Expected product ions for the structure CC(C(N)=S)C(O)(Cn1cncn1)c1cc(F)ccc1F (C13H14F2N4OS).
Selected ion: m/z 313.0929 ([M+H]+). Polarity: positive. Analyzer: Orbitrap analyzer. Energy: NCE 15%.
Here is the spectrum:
189.018=0.06, 224.063=0.41, 244.060=1.00, 313.093=0.09
